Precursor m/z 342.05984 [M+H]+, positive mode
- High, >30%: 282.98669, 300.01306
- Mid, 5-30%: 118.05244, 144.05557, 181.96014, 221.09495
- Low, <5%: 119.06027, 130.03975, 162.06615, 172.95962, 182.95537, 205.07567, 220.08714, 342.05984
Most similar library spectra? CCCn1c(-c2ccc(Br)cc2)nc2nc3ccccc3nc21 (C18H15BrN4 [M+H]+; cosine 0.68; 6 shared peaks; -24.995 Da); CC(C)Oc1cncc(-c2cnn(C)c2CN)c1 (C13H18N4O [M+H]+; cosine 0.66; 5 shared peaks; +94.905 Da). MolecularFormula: C17H16BrN3. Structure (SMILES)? CC(C)Nc1nc(-c2ccc(Br)cc2)nc2ccccc12. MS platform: Orbitrap ID-X. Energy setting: NCE 60.
